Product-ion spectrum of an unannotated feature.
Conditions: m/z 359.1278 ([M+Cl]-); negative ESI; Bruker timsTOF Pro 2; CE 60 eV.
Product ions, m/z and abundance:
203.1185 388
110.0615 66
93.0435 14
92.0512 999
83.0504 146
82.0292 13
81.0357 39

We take [M+Cl]-, so the intact neutral weighs 359.1278 - 34.9694 = 324.1584 Da.
Accurate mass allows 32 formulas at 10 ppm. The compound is C18H20N4O2 (-0.7 ppm, 11 rings plus double bonds).
Assigned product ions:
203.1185 C12H15N2O-, loss of C6H5ClN2O
110.0615 C6H8NO-, loss of C12H12ClN3O
92.0512 C6H6N-, loss of C12H14ClN3O2
83.0504 C5H7O-, loss of C13H13ClN4O
81.0357 C5H5O-, loss of C13H15ClN4O
Likely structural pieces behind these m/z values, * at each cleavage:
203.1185 *N1CCCC(C(=O)Nc2ccccc2)C1
92.0512 *Nc1ccccc1
This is N3-phenyl-N1-(pyridin-4-yl)piperidine-1,3-dicarboxamide (C18H20N4O2): O=C(Nc1ccccc1)C1CCCN(C(=O)Nc2ccncc2)C1
